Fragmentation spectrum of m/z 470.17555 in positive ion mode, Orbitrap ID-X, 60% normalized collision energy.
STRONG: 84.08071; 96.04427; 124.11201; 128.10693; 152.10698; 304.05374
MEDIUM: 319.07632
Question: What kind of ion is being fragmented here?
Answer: [M+H]+
Question: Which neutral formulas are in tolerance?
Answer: C24H25ClFN5O2 (+0.4 ppm), C12H27F3N7O7P (+4.5 ppm), C15H30F3N3O8S (-4.9 ppm); 127 CHNOPSFCl formulas within 5 ppm
Question: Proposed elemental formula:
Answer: C24H25ClFN5O2
Question: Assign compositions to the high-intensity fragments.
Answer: 319.07632 C15H13ClFN4O+, 152.10698 C9H14NO+, 124.11201 C8H14N+, 96.04427 C5H6NO+, 84.08071 C5H10N+
Question: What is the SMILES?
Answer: COc1cc2ncnc(Nc3ccc(F)c(Cl)c3)c2cc1NC(=O)C=CCN1CCCCC1
Question: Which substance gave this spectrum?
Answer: Dacomitinib
